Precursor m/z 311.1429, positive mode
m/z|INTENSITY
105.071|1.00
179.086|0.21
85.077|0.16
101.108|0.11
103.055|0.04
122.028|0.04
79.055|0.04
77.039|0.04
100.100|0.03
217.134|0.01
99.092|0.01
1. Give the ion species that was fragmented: [M+H]+
2. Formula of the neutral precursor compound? C15H22N2O3S
3. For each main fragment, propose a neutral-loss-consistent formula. 122.028 C3H8NO2S+; 105.071 C8H9+; 103.055 C8H7+; 101.108 C5H13N2+; 79.055 C6H7+
4. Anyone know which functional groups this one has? amide, sulfonamide, benzene ring, piperazine
5. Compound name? 1-[(3S)-4-methanesulfonyl-3-methylpiperazin-1-yl]-2-(3-methylphenyl)ethan-1-one
6. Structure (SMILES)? c1ccc(C)cc1CC(=O)N1CCN(S(C)(=O)=O)C(C)C1
7. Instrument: Bruker timsTOF Pro 2
8. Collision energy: 40 eV
9. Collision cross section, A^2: 166.6
